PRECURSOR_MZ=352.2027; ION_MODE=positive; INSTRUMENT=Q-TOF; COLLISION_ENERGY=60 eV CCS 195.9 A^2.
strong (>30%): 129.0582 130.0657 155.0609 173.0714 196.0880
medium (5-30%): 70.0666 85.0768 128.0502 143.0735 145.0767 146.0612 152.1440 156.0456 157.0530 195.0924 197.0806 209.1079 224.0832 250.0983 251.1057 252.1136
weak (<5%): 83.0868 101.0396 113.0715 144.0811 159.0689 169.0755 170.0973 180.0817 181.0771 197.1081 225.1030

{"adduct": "[M+H]+", "formula": "C21H25N3O2", "smiles": "O=C(NC1CCCN(C2CCCCC2)C1=O)c1ccnc2ccccc12", "name": "N-(1-cyclohexyl-2-oxopiperidin-3-yl)quinoline-4-carboxamide"}
